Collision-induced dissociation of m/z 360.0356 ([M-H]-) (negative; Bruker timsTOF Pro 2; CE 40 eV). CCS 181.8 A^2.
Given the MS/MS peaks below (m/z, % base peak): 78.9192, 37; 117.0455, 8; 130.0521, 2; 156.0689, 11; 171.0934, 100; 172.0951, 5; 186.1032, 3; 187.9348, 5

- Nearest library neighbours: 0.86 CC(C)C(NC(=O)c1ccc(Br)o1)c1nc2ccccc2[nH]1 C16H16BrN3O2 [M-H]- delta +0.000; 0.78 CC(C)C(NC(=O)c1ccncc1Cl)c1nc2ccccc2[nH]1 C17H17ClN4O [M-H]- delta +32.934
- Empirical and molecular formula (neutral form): C16H16BrN3O2
- Key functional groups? amide, benzene ring, furan, imidazole, aryl bromide
- Translate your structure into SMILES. CCCC(NC(=O)c1ccc(Br)o1)c1nc2ccccc2[nH]1
